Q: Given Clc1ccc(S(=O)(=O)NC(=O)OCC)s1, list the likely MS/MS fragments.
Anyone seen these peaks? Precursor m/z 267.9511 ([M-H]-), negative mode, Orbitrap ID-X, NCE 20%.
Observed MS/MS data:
# Peak m/z;rel. int.;label
105.975;2;
185.932;16;C5NO3S2-
195.929;14;C4H3ClNO2S2-
221.908;32;C5HClNO3S2-
267.950;100;C7H7ClNO4S2-
